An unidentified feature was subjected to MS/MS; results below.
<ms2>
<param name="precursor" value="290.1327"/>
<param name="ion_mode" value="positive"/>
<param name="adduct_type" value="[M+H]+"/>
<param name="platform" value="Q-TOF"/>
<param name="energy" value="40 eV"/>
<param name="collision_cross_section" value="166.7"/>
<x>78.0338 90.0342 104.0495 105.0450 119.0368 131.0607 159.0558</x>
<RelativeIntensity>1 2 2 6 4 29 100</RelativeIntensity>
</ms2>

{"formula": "C15H19N3OS", "smiles": "Cc1nc(C(=O)N2CCSC(C)(C)C2)c2ccccn12", "name": "2,2-dimethyl-4-{3-methylimidazo[1,5-a]pyridine-1-carbonyl}thiomorpholine"}
